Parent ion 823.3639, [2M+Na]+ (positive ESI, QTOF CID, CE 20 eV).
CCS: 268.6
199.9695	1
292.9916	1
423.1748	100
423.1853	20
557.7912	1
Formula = C19H24N6O4
Precursor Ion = C38H48N12NaO8+
